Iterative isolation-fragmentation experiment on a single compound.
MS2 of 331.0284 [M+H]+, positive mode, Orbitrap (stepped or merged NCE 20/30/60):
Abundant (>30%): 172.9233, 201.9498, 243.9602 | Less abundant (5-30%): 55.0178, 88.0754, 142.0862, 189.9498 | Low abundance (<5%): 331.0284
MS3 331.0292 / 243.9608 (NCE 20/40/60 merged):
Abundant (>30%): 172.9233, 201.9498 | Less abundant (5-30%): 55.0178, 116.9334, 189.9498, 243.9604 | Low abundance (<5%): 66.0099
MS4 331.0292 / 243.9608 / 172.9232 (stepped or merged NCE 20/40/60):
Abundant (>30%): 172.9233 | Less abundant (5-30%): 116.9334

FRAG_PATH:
C12H16BrN2O4+, minus C4H9NO gives C8H7BrNO3+, minus C3H5NO gives C5H2BrO2+
formula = C12H15BrN2O4
smiles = O=C(NCCC(=O)N1CCOCC1)c1ccc(Br)o1
name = 5-bromo-N-[3-(morpholin-4-yl)-3-oxopropyl]furan-2-carboxamide
